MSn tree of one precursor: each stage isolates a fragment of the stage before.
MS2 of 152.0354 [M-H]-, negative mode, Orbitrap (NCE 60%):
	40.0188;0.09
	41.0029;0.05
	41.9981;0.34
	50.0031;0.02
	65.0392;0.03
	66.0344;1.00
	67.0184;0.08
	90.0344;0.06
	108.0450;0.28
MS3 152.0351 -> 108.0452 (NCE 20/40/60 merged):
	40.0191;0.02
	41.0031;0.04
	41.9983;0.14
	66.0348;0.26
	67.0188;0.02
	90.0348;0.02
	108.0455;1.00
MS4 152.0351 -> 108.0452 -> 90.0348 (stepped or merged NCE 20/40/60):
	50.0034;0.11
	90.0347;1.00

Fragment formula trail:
C7H6NO3- -(CO2)-> C6H6NO- -(H2O)-> C6H4N-
formula	C7H7NO3
smiles	Cc1ccc(C(=O)O)c(=O)[nH]1
name	2-Hydroxy-6-methylnicotinic acid
